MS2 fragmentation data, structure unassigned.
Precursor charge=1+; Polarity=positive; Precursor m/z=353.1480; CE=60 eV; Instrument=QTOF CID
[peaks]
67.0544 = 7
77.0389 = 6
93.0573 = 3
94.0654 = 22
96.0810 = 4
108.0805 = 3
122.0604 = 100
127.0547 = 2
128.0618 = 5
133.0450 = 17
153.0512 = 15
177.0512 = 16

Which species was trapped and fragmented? [M+H]+
Monoisotopic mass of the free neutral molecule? 352.1399
Precursor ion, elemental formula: C18H20F3N2O2+
Identify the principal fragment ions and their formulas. 177.0512 C11H7F2+; 153.0512 C9H7F2+; 133.0450 C9H6F+; 128.0618 C10H8+; 122.0604 C7H8NO+; 96.0810 C6H10N+; 94.0654 C6H8N+; 77.0389 C6H5+
What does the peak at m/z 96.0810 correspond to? C6H10N+
The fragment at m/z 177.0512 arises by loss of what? C7H13FN2O2
Hallmark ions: 77.0389 = phenyl
Write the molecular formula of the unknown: C18H19F3N2O2
Unsaturation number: 9
functional_groups: amide, alcohol, benzene ring, pyrrolidine, trifluoromethyl
Tentative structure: Cc1ccc(C(=O)N2CC(O)CC2c2cccc(C(F)(F)F)c2)n1C
